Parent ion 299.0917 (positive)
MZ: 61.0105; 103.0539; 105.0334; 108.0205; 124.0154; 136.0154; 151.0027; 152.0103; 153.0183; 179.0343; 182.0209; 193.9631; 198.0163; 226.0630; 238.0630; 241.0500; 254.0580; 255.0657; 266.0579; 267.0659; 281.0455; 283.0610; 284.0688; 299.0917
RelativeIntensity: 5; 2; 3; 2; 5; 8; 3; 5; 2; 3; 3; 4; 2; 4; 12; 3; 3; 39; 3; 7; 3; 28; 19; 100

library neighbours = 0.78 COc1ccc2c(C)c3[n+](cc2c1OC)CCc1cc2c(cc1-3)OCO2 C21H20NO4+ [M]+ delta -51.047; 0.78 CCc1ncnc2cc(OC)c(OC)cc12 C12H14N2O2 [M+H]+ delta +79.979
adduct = [M+H]+
formula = C17H14O5
neutral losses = CH3 (a methyl radical) to 284.0688, CH4O (methanol) to 267.0659
rdbe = 11
name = Moslosooflavone
smiles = COc1cc(O)c2c(=O)cc(-c3ccccc3)oc2c1OC
instrument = Orbitrap ID-X
collision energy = stepped or merged NCE 20/45/60
